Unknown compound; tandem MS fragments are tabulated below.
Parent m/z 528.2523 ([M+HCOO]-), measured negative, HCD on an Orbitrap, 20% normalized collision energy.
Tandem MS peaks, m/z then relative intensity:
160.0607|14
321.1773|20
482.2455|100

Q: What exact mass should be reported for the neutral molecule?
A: 483.2540
Q: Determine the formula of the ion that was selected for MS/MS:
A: C19H38N5O12-
Q: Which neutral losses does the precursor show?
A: CH2O2 (formic acid from the adduct) to 482.2455
Q: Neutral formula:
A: C18H37N5O10
Q: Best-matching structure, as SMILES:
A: NCC1OC(OC2C(N)CC(N)C(OC3OC(CO)C(O)C(N)C3O)C2O)C(N)C(O)C1O
Q: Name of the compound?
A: bekanamycin
Q: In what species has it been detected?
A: Streptomyces kanamyceticus
